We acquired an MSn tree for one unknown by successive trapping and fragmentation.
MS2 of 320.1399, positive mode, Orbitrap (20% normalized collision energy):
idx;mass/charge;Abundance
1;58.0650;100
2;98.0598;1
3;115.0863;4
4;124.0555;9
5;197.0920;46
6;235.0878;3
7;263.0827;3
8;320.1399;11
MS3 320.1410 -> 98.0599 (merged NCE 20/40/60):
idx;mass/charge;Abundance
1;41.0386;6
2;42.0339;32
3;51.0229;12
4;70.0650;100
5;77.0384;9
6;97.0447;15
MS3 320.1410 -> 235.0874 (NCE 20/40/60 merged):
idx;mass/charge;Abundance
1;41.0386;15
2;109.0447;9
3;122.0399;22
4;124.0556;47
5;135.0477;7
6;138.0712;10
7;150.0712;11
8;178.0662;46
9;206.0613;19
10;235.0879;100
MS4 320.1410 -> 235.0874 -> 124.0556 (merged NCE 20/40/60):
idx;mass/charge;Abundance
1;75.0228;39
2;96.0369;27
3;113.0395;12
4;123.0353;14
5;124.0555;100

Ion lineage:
C16H19FN3O3+ -(C11H11FN2O2)-> C5H8NO+
C16H19FN3O3+ -(C4H7NO)-> C12H12FN2O2+ -(C5H5NO2)-> C7H7FN+
1. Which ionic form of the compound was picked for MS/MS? [M+H]+
2. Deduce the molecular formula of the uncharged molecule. C16H18FN3O3
3. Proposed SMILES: C1(=O)CC(C(=O)NCC(=O)N2CCC2)CN1c1ccc(F)cc1
